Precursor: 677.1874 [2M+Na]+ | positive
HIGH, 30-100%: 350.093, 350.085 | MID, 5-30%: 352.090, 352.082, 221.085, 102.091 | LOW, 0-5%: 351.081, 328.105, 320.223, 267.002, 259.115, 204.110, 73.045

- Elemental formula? C14H18ClN3O4
- What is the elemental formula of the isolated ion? C28H36Cl2N6NaO8+
- Substructure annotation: amide; methoxy; urea; piperidine; furan; aryl chloride
- Inferred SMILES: COCCN1C(=O)NC2CN(C(=O)c3ccoc3Cl)CCC21
- Instrument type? Bruker timsTOF Pro 2
- Which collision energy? 20/40/60 eV combined
- Collision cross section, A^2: 240.1
